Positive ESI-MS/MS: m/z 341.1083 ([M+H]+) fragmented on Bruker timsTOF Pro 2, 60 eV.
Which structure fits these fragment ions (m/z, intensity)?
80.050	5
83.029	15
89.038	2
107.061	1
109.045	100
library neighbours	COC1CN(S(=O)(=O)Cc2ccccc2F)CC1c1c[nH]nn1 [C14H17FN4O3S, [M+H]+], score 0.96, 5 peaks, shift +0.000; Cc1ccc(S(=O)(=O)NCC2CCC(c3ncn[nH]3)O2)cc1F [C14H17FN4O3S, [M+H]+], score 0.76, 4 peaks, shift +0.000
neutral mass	340.1005
formula	C14H17FN4O3S
fragments	109.045 C7H6F+, 80.050 C5H6N+
diagnostic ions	109.045 = fluorobenzyl
groups	methoxy, sulfonamide, benzene ring, pyrrolidine, aryl fluoride
smiles	COC1CN(S(=O)(=O)Cc2ccc(F)cc2)CC1c1c[nH]nn1
